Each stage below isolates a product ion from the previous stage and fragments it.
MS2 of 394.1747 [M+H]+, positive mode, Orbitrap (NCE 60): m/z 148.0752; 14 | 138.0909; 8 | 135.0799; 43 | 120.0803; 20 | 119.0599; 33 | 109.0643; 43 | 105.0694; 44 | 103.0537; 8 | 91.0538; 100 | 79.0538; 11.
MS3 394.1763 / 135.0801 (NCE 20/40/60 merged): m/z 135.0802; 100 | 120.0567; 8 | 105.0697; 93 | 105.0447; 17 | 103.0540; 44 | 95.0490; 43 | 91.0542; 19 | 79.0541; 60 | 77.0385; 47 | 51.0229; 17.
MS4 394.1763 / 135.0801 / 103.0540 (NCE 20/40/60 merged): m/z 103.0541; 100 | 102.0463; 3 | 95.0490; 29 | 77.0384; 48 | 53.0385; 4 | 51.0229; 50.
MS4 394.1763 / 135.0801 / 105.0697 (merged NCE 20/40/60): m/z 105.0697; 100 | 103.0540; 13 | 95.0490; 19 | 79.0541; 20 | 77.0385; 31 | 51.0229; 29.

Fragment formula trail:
C22H24N3O4+, minus C13H13N3O3 gives C9H11O+, minus CH4O gives C8H7+
C22H24N3O4+, minus C13H13N3O3 gives C9H11O+, minus CH2O gives C8H9+
- Formula: C22H23N3O4
- Structure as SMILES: COc1ccccc1CCNC(=O)c1nn(-c2ccccc2C)c(=O)cc1OC
